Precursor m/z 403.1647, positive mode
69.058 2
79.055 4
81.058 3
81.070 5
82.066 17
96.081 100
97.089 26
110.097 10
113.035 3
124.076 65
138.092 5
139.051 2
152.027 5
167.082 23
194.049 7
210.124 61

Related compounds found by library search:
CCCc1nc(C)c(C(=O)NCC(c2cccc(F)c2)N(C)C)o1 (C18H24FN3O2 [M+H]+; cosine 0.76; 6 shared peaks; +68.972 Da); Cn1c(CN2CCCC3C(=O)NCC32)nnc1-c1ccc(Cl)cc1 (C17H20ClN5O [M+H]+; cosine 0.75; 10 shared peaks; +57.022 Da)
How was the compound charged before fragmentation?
[M+H]+
Which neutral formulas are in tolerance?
C19H23ClN6O2 (+0.8 ppm), C14H31N2O7PS (-3.8 ppm), C21H29ClF2OS (-5.3 ppm), C19H30O5S2 (+9.8 ppm); 133 CHNOPSFCl formulas within 10 ppm
What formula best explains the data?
C19H23ClN6O2
Structure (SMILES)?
Cn1c(CN2CCC(C3(C)NC(=O)NC3=O)CC2)nnc1-c1ccc(Cl)cc1
Which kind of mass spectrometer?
Bruker timsTOF Pro 2
Which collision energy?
60 eV
Collision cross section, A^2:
202.7
